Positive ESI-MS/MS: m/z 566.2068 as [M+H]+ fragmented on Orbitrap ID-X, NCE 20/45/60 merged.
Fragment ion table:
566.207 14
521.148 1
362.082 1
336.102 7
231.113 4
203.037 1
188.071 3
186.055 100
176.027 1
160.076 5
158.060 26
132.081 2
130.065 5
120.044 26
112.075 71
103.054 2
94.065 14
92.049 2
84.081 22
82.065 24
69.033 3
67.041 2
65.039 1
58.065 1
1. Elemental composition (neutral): C31H28ClN7O2
2. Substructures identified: amide; tertiary amine; aniline nitrogen; benzene ring; indole; pyrimidine; aryl chloride
3. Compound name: THZ1
4. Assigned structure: n1c(Nc2cccc(NC(=O)c3ccc(NC(=O)C=CCN(C)C)cc3)c2)ncc(Cl)c1-c1c[nH]c2ccccc12
